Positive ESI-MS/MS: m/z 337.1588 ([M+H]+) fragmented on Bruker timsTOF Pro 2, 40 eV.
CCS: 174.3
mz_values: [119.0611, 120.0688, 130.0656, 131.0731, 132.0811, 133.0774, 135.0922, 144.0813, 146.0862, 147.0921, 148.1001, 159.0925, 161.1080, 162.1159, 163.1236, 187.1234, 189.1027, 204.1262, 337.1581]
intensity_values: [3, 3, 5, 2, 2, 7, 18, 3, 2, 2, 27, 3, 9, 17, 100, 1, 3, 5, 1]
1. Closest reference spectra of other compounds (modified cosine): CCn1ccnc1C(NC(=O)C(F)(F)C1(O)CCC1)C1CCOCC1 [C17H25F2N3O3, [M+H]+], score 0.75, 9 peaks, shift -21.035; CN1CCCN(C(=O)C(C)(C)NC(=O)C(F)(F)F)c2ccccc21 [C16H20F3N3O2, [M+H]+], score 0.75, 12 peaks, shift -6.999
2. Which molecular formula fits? C17H24N2O3S
3. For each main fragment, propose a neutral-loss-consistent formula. 163.1236 C10H15N2+, 162.1159 C10H14N2+, 161.1080 C10H13N2+, 148.1001 C9H12N2+, 135.0922 C8H11N2+
4. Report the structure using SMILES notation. CN1CCCN(C(=O)CS(=O)(=O)C2CCCC2)c2ccccc21
